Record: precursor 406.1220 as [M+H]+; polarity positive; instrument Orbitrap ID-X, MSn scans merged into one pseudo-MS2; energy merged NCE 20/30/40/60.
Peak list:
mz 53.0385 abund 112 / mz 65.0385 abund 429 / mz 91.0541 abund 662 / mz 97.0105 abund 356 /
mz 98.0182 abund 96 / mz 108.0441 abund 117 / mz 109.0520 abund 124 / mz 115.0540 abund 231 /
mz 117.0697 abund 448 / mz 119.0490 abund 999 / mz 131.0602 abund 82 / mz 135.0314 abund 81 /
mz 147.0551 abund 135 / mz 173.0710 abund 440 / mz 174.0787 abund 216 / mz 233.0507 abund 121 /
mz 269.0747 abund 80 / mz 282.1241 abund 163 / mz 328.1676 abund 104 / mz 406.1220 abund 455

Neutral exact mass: 405.1147
Formulas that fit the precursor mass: C22H19N3O3S (0.0 ppm), C16H18F3N3O6 (-0.1 ppm), C16H21ClF5NO3 (+4.2 ppm); 85 CHNOPSFCl formulas within 5 ppm
Predicted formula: C22H19N3O3S
Structure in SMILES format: Cc1ccccc1-c1nnc(COc2ccc(NC(=O)Cc3cccs3)cc2)o1
Substance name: N-(4-{[5-(2-METHYLPHENYL)-1,3,4-OXADIAZOL-2-YL]METHOXY}PHENYL)-2-(THIOPHEN-2-YL)ACETAMIDE
